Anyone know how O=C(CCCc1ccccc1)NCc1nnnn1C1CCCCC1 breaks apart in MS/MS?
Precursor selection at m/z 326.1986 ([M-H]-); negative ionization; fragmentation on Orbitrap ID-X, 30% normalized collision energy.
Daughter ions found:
strong (>30%): 123.092 244.121 [C12H14N5O-]
medium (5-30%): 42.009 326.200 [C18H24N5O-]
weak (<5%): 162.092 [C10H12NO-]
